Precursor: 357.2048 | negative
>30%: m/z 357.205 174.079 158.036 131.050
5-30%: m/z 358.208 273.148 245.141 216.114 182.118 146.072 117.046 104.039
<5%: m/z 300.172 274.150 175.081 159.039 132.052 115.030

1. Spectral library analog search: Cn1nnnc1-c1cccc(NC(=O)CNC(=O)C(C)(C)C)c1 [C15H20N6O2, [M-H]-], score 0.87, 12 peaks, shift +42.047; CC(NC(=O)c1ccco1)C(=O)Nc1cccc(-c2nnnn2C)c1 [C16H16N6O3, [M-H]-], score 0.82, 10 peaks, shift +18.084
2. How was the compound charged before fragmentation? [M-H]-
3. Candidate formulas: C18H26N6O2 (+1.0 ppm), C15H30ClF3N4 (+2.7 ppm), C23H28F2O (+3.5 ppm); 41 CHNOPSFCl formulas within 10 ppm
4. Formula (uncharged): C18H26N6O2
5. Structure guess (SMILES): CC(C)CC(=O)NC(C(=O)Nc1cccc(-c2nnnn2C)c1)C(C)C
6. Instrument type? Bruker timsTOF Pro 2
7. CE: stepped 20/40/60 eV
8. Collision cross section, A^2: 194.8
